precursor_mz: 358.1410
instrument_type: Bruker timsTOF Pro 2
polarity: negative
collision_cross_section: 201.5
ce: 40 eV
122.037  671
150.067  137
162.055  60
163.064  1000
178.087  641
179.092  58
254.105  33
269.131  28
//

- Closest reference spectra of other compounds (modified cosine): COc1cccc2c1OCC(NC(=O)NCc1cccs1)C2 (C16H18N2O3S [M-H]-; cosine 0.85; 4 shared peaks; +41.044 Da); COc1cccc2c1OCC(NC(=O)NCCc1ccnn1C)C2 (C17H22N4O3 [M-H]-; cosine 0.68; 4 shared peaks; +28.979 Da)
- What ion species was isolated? [M+HCOO]-
- What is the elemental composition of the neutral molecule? C17H19N3O3
- Assign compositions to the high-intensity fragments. 178.087 C10H12NO2-; 163.064 C9H9NO2-; 162.055 C9H8NO2-; 150.067 C7H8N3O-
- Groups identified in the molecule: methoxy; urea; benzene ring; pyridine
- Compound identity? 3-(8-methoxy-3,4-dihydro-2H-1-benzopyran-3-yl)-1-[(pyridin-3-yl)methyl]urea
- What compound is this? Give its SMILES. COc1cccc2c1OCC(NC(=O)NCc1cccnc1)C2
